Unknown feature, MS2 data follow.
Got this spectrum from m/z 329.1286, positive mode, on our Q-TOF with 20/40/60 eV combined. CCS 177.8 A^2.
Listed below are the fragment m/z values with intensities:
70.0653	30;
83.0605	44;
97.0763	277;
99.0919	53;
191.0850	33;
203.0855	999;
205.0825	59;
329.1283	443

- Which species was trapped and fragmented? [M+H]+
- Precursor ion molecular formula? C13H21N4O4S+
- Label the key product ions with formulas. 203.0855 C8H15N2O2S+; 99.0919 C5H11N2+; 97.0763 C5H9N2+
- Loss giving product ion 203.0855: C5H6N2O2
- Write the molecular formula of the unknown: C13H20N4O4S
- Count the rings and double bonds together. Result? 6
- Which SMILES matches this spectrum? Cc1cc(NC(=O)CN2CCN(S(=O)(=O)C3CC3)CC2)no1
